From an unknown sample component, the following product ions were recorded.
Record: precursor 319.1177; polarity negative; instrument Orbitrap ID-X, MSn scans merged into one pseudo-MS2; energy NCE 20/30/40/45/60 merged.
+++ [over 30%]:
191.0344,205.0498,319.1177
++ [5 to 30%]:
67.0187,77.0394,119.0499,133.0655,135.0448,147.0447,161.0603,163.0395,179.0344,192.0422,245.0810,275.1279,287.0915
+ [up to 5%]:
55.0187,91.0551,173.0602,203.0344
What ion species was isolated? [M-H]-. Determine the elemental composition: C17H20O6. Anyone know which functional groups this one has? carboxylic acid, lactone, phenol, methoxy, benzene ring. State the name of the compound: mycophenolic acid. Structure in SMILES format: COc1c(C)c2c(c(O)c1CC=C(C)CCC(=O)O)C(=O)OC2.
